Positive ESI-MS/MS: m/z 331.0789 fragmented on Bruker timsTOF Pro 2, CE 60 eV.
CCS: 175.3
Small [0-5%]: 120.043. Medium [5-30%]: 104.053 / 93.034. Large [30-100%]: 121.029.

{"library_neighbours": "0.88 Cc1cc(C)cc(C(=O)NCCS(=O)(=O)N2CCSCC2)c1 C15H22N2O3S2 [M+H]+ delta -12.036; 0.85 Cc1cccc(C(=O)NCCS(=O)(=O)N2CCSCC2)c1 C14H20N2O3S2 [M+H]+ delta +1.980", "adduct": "[M+H]+", "formula": "C13H18N2O4S2", "fragments": "121.029 C7H5O2+, 104.053 C4H10NS+, 93.034 C6H5O+", "smiles": "O=C(NCCS(=O)(=O)N1CCSCC1)c1ccccc1O"}
